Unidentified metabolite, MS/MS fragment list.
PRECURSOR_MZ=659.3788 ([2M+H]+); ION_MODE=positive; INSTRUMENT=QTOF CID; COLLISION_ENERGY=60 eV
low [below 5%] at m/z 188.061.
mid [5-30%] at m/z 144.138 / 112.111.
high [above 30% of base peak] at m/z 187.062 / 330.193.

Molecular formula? C17H23N5O2
Proposed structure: COC1CCN(C(=O)Nc2cnn(-c3ccncc3)c2)CC1(C)C
Library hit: 4-methoxy-3,3-dimethyl-N-[1-(pyridin-4-yl)-1H-pyrazol-4-yl]piperidine-1-carboxamide
